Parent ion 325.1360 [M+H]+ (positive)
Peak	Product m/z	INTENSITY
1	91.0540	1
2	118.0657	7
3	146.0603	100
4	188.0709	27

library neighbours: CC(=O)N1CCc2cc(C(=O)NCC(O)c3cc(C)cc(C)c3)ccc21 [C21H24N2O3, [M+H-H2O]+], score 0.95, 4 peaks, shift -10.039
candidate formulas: C16H18F2N2O3 (+0.5 ppm), C19H17FN2O2 (+4.1 ppm), C24H17F (-8.3 ppm), C12H14F2N8O (+8.8 ppm); 50 CHNOPSFCl formulas within 10 ppm
formula: C16H18F2N2O3
fragments: 188.0709 C11H10NO2+; 146.0603 C9H8NO+; 118.0657 C5H9FNO+
smiles: CC(=O)N1CCc2cc(C(=O)N3CC(F)(F)CC3CO)ccc21
instrument: Bruker timsTOF Pro 2
collision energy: 40 eV
ccs: 246.7
